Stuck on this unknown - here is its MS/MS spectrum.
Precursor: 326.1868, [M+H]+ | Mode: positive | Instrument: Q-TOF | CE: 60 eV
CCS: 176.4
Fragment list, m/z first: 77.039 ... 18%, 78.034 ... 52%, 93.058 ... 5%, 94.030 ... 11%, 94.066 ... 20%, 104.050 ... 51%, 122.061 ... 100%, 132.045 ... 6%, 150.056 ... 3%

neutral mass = 325.1790
precursor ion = C19H24N3O2+
fragments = 132.045 C8H6NO+; 122.061 C7H8NO+; 104.050 C7H6N+; 94.066 C6H8N+; 94.030 C5H4NO+; 93.058 C6H7N+; 78.034 C5H4N+; 77.039 C6H5+
diagnostic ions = 77.039 = phenyl
formula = C19H23N3O2
rdbe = 10
groups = amide; aniline nitrogen; benzene ring; pyridine; piperidine
smiles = CCOc1cccnc1C(=O)N1CCC(Nc2ccccc2)CC1
